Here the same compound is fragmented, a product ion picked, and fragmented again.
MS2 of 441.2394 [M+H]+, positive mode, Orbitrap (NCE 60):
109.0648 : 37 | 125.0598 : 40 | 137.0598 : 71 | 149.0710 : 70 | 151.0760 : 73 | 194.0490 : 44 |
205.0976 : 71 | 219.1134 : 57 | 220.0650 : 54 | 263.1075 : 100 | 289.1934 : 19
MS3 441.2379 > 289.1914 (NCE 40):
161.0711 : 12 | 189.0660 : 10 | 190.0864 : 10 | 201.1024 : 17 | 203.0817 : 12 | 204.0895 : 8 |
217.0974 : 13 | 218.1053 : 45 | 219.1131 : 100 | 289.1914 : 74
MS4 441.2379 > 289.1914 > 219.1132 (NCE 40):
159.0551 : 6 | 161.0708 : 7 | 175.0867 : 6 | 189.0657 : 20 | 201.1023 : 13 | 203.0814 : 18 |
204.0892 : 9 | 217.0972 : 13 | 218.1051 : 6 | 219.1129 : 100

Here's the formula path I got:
C25H33N2O5+ -(C8H8O3)-> C17H25N2O2+ -(C5H10)-> C12H15N2O2+
Question: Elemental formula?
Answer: C25H32N2O5
Question: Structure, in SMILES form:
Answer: c1cc(OC)cc(OCC(=O)Nc2ccc3c(c2)N(CCC(C)C)C(=O)C(C)(C)CO3)c1
